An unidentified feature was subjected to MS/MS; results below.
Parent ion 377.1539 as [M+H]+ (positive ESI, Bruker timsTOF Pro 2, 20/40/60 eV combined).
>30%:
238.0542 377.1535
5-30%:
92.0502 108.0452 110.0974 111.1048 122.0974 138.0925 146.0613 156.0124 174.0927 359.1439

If [M+H]+ is correct, the neutral compound is 377.1539 - 1.0073 = 376.1466 Da.
Elemental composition C19H24N2O4S (+2.5 ppm, RDBE 9), picked from 107 formulas within 10 ppm.
Fragment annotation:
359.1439 C19H23N2O3S+, loss of water (H2O)
238.0542 C11H12NO3S+, loss of C8H13NO
156.0124 C6H6NO2S+, loss of C13H19NO2
146.0613 C9H8NO+, loss of C10H17NO3S
138.0925 C8H12NO+, loss of C11H13NO3S
Confirmed: O=C(Nc1ccc(S(=O)(=O)N2CC3CC4CC3C2C4O)cc1)C1CCC1 (C19H24N2O4S).
